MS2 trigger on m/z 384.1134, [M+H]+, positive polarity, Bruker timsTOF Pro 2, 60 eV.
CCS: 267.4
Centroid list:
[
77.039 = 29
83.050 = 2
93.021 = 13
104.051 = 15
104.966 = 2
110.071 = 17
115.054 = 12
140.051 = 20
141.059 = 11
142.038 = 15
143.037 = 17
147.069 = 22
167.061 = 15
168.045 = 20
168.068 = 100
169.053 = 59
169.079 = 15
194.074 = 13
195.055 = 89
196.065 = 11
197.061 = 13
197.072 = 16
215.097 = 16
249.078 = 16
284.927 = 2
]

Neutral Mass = 383.1052
Formula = C18H17N5O3S
Rdbe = 13
Smiles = CC(C)n1ccc(NS(=O)(=O)c2cnc3onc(-c4ccccc4)c3c2)n1
